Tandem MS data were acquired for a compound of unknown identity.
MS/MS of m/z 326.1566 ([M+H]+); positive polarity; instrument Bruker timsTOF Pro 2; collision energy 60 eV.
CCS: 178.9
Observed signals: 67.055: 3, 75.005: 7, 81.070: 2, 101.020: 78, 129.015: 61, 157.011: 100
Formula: C17H21F2NO3
Smiles: O=C(c1cc(F)c(O)c(F)c1)N1CCOC(C2CCCCC2)C1
